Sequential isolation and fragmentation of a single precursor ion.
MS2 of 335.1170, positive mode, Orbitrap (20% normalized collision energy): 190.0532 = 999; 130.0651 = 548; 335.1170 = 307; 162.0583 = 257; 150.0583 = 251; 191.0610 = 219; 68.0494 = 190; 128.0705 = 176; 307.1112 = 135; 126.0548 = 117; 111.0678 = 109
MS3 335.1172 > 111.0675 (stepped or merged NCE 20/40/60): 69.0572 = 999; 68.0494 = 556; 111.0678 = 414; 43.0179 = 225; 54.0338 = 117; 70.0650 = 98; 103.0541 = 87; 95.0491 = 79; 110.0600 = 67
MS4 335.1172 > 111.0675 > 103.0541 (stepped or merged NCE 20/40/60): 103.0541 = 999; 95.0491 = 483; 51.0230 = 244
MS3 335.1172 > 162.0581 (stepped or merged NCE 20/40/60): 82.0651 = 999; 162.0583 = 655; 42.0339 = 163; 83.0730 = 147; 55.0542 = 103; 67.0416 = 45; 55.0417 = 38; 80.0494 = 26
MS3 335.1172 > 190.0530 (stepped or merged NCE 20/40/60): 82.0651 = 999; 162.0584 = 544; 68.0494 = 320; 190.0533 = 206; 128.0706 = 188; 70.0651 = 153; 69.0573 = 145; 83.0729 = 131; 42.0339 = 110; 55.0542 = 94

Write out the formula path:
C15H19N4O3S+ -(C9H10N3O2S)-> C6H9NO+
C15H19N4O3S+ -(C9H7N3O)-> C6H12NO2S+
C15H19N4O3S+ -(C8H7N3)-> C7H12NO3S+
1. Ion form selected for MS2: [M+H]+
2. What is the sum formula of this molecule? C15H18N4O3S
3. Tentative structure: CS(=O)(=O)C1CCN(C(=O)Cn2cc(-c3ccccc3)nn2)C1
4. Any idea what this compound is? 1-(3-methanesulfonylpyrrolidin-1-yl)-2-(4-phenyl-1H-1,2,3-triazol-1-yl)ethan-1-one
